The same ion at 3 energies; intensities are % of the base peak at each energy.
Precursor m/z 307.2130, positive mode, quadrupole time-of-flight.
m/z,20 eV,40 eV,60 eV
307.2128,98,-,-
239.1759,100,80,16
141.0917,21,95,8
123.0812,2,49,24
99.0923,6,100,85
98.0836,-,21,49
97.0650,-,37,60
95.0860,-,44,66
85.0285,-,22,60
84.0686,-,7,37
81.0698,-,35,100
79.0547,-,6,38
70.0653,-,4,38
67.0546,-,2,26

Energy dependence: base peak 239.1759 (C13H23N2O2+) at low CE -> 81.0698 (C6H9+) at high CE.
Q: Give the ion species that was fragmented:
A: [M+H]+
Q: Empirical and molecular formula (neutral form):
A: C16H26N4O2
Q: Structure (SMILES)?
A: CN1CCN(C(=O)CCC2CCCCO2)CC1c1ncc[nH]1
